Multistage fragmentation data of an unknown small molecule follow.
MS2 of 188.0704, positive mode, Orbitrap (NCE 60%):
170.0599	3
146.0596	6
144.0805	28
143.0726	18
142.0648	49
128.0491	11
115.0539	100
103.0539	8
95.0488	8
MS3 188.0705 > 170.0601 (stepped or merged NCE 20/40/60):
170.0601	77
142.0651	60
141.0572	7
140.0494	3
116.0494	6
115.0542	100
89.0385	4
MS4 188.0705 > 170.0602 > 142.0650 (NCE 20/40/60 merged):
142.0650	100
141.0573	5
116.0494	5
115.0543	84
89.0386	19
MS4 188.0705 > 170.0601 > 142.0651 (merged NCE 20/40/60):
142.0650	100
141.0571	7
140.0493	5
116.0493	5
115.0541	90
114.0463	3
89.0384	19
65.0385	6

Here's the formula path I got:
C11H10NO2+ -(H2O)-> C11H8NO+ -(CO)-> C10H8N+
C11H10NO2+ -(H2O)-> C11H8NO+ -(CO)-> C10H8N+
Q: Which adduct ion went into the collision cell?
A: [M+H]+
Q: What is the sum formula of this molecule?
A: C11H9NO2
Q: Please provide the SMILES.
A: n1c(C)c(C(=O)O)cc2ccccc12
